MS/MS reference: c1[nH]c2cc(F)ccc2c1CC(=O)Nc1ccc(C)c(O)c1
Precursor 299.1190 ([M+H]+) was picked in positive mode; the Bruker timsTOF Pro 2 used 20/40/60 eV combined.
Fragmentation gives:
148.056, 100 | 124.076, 10 | 299.120, 6 | 101.039, 6 | 128.050, 6 | 109.052, 4 | 135.048, 3 | 77.039, 2 | 150.072, 2 | 107.049, 2
